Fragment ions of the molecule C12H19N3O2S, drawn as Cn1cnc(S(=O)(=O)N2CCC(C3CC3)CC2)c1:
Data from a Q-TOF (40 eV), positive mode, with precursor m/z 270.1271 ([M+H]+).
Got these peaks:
Mass:
270.1278 83.0612 82.0531 81.0454 124.1125 147.0231 96.0815 174.0336 145.0071 162.0343 79.0546 95.0865 130.0204
abundance:
100.0 83.2 60.1 38.9 19.2 16.4 8.7 8.1 3.9 3.1 2.9 2.6 2.0
annotation:
[C12H20N3O2S+] [C4H7N2+] [C4H6N2+] [C4H5N2+] [C8H14N+] - [C6H10N+] [C5H8N3O2S+] [C4H5N2O2S+] - [C6H7+] [C7H11+] -
Collision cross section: 164.4
